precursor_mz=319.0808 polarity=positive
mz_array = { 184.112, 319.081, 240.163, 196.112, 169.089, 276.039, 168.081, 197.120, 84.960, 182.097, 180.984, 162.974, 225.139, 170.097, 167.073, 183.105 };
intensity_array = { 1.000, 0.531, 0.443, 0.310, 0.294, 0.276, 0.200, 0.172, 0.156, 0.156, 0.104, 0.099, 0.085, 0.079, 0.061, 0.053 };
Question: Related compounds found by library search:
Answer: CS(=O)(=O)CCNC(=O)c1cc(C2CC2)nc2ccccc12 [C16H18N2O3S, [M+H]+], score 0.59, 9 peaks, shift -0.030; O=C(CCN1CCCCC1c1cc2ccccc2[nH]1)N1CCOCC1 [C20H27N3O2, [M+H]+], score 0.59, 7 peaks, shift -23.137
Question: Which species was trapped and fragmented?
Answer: [M+H]+
Question: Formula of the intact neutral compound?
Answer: C16H19BrN2
Question: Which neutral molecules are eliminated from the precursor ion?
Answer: Br (a bromine radical) to 240.163
Question: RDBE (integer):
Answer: 8
Question: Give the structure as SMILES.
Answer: CCN1CCn2c3c(c4cc(Br)ccc42)CCCC31
Question: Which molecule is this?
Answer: Antidepressant agent 1
Question: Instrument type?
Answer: Orbitrap ID-X
Question: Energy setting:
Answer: stepped or merged NCE 20/30/60
